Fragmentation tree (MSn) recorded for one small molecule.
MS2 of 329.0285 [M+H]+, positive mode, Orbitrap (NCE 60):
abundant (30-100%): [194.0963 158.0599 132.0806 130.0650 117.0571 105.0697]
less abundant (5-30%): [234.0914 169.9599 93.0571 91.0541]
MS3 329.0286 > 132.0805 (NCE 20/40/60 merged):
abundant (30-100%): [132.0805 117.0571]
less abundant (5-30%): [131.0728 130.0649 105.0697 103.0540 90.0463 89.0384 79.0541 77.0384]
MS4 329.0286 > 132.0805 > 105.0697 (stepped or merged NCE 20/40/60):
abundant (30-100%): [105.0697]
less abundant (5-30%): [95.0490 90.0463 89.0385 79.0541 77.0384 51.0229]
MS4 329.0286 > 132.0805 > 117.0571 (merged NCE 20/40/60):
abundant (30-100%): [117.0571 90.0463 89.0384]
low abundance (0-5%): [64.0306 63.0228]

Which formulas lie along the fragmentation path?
C16H14BrN2O+ -(C7H4BrNO)-> C9H10N+ -(CHN)-> C8H9+
C16H14BrN2O+ -(C7H4BrNO)-> C9H10N+ -(CH3)-> C8H7N+
Identify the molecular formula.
C16H13BrN2O
Translate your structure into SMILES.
Brc1ccc(N2N=CC(c3ccc(C)cc3)C2=O)cc1
